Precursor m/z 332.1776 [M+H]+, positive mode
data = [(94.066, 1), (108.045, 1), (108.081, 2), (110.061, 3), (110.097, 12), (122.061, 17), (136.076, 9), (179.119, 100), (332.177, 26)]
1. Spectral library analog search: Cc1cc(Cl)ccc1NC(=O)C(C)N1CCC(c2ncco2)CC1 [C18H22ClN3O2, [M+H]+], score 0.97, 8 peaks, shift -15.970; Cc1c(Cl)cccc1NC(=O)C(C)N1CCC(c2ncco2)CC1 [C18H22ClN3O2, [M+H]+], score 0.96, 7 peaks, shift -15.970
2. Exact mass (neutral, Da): 331.1696
3. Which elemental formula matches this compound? C18H22FN3O2
4. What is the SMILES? Cc1ccc(NC(=O)C(C)N2CCC(c3ncco3)CC2)cc1F
5. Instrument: Bruker timsTOF Pro 2
6. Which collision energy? 20/40/60 eV combined
